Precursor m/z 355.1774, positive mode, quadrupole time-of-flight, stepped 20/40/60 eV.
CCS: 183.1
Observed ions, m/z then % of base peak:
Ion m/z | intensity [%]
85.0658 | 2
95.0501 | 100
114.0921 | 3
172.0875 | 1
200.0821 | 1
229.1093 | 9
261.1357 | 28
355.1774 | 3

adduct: [M+H]+
neutral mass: 354.1692
precursor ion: C19H23N4O3+
fragments: 261.1357 C13H17N4O2+, 229.1093 C12H13N4O+, 95.0501 C6H7O+
formula: C19H22N4O3
rdbe: 11
groups: methoxy, tertiary amine, pyridine, piperidine, furan
smiles: COC1(c2nc(-c3ccccn3)no2)CCN(Cc2ccc(C)o2)CC1
name: 2-(5-{4-methoxy-1-[(5-methylfuran-2-yl)methyl]piperidin-4-yl}-1,2,4-oxadiazol-3-yl)pyridine
